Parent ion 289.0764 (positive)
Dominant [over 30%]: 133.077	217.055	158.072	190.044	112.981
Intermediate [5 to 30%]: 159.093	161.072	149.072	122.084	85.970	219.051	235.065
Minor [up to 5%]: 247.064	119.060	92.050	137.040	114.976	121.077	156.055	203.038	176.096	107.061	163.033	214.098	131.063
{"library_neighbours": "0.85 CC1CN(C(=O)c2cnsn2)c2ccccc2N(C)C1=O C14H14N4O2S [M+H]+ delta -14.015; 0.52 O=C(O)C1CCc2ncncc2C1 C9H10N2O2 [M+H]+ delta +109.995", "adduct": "[M+H]+", "formula": "C13H12N4O2S", "precursor_ion": "C13H13N4O2S+", "fragments": "217.055 C10H9N4S+, 190.044 C9H8N3S+, 159.093 C10H11N2+, 133.077 C8H9N2+, 112.981 C3HN2OS+", "smiles": "CN1C(=O)CCN(C(=O)c2cnsn2)c2ccccc21", "instrument": "Bruker timsTOF Pro 2", "collision_energy": "40 eV", "ccs": "159.5"}
